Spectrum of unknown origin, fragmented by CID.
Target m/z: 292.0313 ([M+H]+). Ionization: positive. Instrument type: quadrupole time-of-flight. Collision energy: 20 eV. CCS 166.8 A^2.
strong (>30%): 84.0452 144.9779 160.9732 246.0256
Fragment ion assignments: 246.0256 C9H12NO3S2+, 160.9732 C5H5O2S2+, 144.9779 C5H5OS2+. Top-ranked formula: C10H13NO5S2. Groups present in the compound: carboxylic acid, sulfonamide, morpholine, thiophene. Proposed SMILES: Cc1csc(S(=O)(=O)N2CCOC(C(=O)O)C2)c1.
